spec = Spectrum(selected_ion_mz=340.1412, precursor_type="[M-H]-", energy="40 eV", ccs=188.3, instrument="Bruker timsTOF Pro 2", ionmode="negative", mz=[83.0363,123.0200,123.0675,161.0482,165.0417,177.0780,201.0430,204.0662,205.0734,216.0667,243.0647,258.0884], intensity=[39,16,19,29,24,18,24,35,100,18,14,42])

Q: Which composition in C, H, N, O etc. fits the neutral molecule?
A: C17H19N5O3
Q: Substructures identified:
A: amide; lactam; methoxy; benzene ring
Q: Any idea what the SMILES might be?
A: COc1ccc(N2CC(C(=O)Nc3nncn3C3CC3)CC2=O)cc1
